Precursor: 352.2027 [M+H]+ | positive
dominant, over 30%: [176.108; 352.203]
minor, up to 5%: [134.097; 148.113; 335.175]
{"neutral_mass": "351.1947", "formula": "C21H25N3O2", "fragments": "335.175 C21H23N2O2+; 176.108 C11H14NO+; 134.097 C9H12N+", "rdbe": "11", "smiles": "CN(C)c1cccc(CCC(=O)N2CC(C(N)=O)Cc3ccccc32)c1", "instrument": "Bruker timsTOF Pro 2", "collision_energy": "20 eV", "ccs": "180.1"}
